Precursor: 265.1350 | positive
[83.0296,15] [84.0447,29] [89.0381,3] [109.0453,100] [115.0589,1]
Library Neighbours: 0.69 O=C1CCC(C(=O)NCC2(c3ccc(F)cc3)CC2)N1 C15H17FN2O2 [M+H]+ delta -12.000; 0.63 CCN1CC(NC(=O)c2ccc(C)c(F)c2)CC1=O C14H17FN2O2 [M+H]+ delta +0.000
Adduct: [M+H]+
Formula: C14H17FN2O2
Precursor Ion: C14H18FN2O2+
Fragments: 109.0453 C7H6F+, 84.0447 C4H6NO+
Smiles: O=C1CCC(C(=O)NCCCc2cccc(F)c2)N1
Name: N-[3-(3-fluorophenyl)propyl]-5-oxopyrrolidine-2-carboxamide
Instrument: Bruker timsTOF Pro 2
Collision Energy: 60 eV
Ccs: 155.4
